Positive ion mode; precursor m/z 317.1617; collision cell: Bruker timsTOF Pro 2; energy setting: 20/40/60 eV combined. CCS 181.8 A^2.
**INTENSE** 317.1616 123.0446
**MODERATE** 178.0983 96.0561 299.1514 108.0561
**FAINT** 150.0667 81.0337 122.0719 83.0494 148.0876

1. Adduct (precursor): [M+H]+
2. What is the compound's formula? C16H20N4O3
3. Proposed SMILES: Cc1cc(C(=O)NC2CCOCC2Nc2ccncn2)c(C)o1
